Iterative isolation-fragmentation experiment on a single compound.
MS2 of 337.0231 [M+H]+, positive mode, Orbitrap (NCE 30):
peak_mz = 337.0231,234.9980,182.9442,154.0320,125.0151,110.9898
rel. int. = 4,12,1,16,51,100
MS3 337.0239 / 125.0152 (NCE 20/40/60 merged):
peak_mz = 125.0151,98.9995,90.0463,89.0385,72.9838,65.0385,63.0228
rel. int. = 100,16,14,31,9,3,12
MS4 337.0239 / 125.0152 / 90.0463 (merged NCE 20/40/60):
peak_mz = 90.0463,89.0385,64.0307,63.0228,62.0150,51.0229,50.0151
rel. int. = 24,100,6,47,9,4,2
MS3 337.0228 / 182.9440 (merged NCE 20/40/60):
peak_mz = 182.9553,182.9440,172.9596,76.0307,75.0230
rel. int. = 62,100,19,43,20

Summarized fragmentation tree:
C15H14ClN2OS2+, minus C8H8N2OS2 gives C7H6Cl+, minus Cl gives C7H6+
Identify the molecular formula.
C15H13ClN2OS2
Structure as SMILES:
O=C(c1cccs1)N1CCN=C1SCc1ccccc1Cl
